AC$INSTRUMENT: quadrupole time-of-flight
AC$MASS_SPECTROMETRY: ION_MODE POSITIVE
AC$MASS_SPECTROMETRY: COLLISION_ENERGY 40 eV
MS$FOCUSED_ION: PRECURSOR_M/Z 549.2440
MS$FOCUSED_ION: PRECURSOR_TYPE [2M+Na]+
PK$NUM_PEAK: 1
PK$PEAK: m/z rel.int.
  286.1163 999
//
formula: C13H17N3O3
